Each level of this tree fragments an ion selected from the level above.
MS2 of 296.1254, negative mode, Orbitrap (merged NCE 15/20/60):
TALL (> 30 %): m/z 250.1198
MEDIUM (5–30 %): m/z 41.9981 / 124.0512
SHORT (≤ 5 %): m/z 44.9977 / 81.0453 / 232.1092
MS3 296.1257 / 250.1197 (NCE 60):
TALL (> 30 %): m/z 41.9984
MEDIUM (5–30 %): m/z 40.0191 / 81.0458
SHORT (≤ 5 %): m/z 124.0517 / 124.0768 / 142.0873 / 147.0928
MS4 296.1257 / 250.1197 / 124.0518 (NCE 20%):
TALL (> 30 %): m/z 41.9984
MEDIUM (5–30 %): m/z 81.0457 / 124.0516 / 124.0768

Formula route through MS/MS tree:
C13H18N3O5-, minus CH2O2 gives C12H16N3O3-, minus C7H10O2 gives C5H6N3O-
1. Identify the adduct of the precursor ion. [M+HCOO]-
2. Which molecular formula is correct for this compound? C12H17N3O3
3. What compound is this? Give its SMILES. Cc1cc(C(=O)NC2CCC(C(=O)O)CC2)n[nH]1
